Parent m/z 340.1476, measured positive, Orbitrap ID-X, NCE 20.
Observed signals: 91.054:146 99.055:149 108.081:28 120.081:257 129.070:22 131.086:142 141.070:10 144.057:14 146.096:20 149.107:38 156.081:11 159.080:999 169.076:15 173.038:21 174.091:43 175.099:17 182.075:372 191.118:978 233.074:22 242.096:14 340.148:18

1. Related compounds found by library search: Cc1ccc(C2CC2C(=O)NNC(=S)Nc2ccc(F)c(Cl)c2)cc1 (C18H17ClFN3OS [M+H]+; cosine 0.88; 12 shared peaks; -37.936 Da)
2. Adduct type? [M+H]+
3. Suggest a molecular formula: C19H21N3OS
4. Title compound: N-benzyl-2-{[2-(4-methylphenyl)cyclopropyl]carbonyl}hydrazinecarbothioamide
5. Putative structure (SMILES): c1(CNC(=S)NNC(=O)C2CC2c2ccc(C)cc2)ccccc1
